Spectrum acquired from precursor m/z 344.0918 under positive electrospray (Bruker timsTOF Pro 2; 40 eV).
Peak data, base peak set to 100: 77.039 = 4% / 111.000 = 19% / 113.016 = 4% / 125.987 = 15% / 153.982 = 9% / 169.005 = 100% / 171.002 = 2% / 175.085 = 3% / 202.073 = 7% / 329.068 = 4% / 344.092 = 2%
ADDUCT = [M+H]+
FORMULA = C16H14ClN5O2
SMILES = COc1ccc(Cl)cc1C(=O)Nc1ccc(-n2cnnn2)c(C)c1
